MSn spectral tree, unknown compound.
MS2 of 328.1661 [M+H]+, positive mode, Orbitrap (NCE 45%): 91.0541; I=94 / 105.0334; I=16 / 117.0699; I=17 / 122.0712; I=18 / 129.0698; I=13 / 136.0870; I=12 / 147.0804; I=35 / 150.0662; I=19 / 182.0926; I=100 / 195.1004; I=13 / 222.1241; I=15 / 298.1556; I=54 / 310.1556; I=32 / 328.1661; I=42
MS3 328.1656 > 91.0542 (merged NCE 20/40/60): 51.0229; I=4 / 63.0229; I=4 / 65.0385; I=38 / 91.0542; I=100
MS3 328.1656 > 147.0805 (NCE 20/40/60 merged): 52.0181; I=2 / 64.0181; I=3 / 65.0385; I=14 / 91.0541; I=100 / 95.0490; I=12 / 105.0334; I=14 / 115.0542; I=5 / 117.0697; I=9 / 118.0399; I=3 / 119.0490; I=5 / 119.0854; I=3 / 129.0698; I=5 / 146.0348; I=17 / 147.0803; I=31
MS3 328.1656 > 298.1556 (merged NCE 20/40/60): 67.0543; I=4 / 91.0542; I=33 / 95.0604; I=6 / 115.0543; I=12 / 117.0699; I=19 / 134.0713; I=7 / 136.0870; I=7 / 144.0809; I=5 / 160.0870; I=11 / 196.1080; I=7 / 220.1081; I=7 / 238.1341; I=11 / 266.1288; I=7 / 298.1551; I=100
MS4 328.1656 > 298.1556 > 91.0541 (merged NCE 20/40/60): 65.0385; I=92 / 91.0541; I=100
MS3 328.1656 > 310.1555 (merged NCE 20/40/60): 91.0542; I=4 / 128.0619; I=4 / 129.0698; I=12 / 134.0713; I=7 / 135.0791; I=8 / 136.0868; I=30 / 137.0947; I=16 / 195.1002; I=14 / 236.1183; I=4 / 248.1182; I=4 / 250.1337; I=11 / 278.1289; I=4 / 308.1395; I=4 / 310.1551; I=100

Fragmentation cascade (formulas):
C18H22N3O3+ -(C11H15N3O3)-> C7H7+
C18H22N3O3+ -(C8H11N3O2)-> C10H11O+
C18H22N3O3+ -(CH2O)-> C17H20N3O2+ -(C10H13N3O2)-> C7H7+
C18H22N3O3+ -(H2O)-> C18H20N3O2+
1. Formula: C18H21N3O3
2. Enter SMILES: COC(=O)C1CCc2nnc(C3OCCC3c3ccccc3)n2C1
